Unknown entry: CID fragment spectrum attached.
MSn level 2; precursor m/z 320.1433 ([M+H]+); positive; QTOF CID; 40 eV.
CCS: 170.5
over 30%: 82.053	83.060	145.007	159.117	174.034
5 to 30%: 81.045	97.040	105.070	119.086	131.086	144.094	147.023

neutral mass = 319.1354
precursor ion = C16H22N3O2S+
fragments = 159.117 C12H15+, 145.007 C4H5N2O2S+, 144.094 C11H12+, 131.086 C10H11+, 119.086 C9H11+, 83.060 C4H7N2+, 82.053 C4H6N2+, 81.045 C4H5N2+
formula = C16H21N3O2S
rdbe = 8
groups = sulfonamide, benzene ring, pyrrolidine, pyrazole
name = 5-{[3-(2,4-dimethylphenyl)pyrrolidin-1-yl]sulfonyl}-1-methyl-1H-pyrazole
smiles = Cc1ccc(C2CCN(S(=O)(=O)c3ccnn3C)C2)c(C)c1
